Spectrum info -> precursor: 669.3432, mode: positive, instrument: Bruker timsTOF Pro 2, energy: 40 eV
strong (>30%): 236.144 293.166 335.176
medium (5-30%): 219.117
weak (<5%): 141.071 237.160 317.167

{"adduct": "[2M+H]+", "neutral_mass": "334.1681", "formula": "C21H22N2O2", "fragments": "335.176 C21H23N2O2+; 293.166 C19H21N2O+; 236.144 C17H18N+; 219.117 C17H15+", "smiles": "CC(=O)NCC(=O)NCC1CC2c3ccccc3C1c1ccccc12"}
